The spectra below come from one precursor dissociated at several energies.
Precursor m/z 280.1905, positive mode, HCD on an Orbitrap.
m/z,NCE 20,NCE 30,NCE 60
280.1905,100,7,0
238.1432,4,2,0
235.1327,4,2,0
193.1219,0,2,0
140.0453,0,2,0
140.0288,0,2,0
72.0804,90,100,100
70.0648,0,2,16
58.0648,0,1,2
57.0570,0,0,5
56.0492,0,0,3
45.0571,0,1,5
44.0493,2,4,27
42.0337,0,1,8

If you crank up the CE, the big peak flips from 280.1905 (C16H26NO3+) to 72.0804 (C4H10N+).
Which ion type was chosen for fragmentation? [M+H]+. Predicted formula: C16H25NO3. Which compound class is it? Monoterpenoids. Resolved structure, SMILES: C(C)(C)c1cc(OC(C)=O)c(C)cc1OCCN(C)C. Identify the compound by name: Moxisylyte.
